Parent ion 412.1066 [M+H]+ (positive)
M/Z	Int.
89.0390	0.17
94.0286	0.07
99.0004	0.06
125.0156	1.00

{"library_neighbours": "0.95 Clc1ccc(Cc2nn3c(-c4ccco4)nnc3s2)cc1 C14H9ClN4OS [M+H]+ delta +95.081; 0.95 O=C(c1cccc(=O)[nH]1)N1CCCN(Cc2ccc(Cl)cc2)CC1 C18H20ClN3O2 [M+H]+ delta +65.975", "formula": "C21H18ClN3O4", "groups": "amide, benzene ring, pyridine, aryl chloride", "smiles": "NC(=O)COc1cccc(NC(=O)c2ccc(=O)n(Cc3ccccc3Cl)c2)c1", "instrument": "Bruker timsTOF Pro 2", "collision_energy": "60 eV", "ccs": "197.4"}
